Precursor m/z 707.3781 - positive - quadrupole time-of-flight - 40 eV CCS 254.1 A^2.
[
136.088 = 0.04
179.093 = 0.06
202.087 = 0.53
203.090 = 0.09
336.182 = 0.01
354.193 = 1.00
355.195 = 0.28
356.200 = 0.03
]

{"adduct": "[2M+H]+", "formula": "C19H23N5O2", "smiles": "O=C(NCCc1nnc2n1CCC2)c1cc(C)n(Cc2ccco2)c1C"}
